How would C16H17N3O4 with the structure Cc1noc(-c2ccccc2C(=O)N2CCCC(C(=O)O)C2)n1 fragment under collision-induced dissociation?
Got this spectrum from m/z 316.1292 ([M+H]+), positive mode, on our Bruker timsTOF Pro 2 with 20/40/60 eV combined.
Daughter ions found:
"mass","RA"
"187.0510","1.00"
"130.0303","0.46"
"102.0345","0.22"
"90.0343","0.14"
"316.1295","0.10"
"131.0608","0.05"
Ion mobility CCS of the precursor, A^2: 164.8
